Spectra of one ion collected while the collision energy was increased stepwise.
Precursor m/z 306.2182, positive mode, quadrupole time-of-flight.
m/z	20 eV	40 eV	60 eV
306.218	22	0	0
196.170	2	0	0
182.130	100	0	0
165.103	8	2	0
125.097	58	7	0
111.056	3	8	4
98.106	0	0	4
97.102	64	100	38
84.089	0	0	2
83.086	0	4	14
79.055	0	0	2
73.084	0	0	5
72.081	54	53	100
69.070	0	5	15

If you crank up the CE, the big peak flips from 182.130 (C9H16N3O+) to 72.081 (C4H10N+).
Question: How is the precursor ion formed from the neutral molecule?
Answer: [M+H]+
Question: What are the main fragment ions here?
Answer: 182.130 C9H16N3O+; 125.097 C8H13O+; 97.102 C7H13+; 83.086 C6H11+; 72.081 C4H10N+; 69.070 C5H9+
Question: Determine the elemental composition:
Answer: C17H27N3O2
Question: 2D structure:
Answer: CC(C)C(NC(=O)CC1CCCCC1)c1nc(C2CC2)no1
